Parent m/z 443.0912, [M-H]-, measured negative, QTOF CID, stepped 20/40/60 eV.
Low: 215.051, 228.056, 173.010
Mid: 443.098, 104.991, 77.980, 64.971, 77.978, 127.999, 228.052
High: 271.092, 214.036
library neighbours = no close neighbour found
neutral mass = 444.0989
candidate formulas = C17H24F3O6PS (+0.3 ppm), C19H22F2N2O4S2 (-1.0 ppm), C12H19F6N4O5P (-2.8 ppm), C28H17N2O2P (-9.7 ppm); 336 CHNOPSFCl formulas within 10 ppm
formula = C19H22F2N2O4S2
fragments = 271.092 C12H16FN2O2S-; 77.978 CH2O2S-; 64.971 HO2S-
smiles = CC1CN(S(=O)(=O)Cc2ccc(F)cc2)CCN1S(=O)(=O)Cc1ccc(F)cc1
name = 1,4-bis[(4-fluorophenyl)methanesulfonyl]-2-methylpiperazine
